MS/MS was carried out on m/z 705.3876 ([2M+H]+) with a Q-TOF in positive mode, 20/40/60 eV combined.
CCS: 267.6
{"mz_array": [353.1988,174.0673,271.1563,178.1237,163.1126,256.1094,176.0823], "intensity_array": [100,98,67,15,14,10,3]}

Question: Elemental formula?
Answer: C20H24N4O2
Question: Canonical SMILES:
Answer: Cc1ccc(C2CC(C)CCN2C(=O)c2cnc3c(c2)c(C)nn3C)o1
